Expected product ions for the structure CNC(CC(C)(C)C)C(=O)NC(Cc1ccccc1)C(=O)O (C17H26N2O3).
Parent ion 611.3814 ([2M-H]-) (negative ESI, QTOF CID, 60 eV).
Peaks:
strong (>30%): 157.1342 164.0709 305.1868
medium (5-30%): 91.0550 103.0553 147.0449 261.1964
